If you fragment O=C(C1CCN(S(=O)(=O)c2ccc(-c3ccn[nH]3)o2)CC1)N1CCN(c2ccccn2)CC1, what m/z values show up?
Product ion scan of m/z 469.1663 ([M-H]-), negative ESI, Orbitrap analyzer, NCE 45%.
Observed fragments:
# mz	int	annotation
63.9618	0.074	O2S-
64.9696	1.000	HO2S-
103.0295	0.286	C6H3N2-
119.0607	0.062	C7H7N2-
131.0243	0.841	C7H3N2O-
148.0270	0.168
162.1027	0.188	C9H12N3-
174.0222	0.067	C6H8NO3S-
242.0923	0.057
273.1711	0.148
306.0542	0.110	C13H12N3O4S-
337.1329	0.128	C15H21N4O3S-
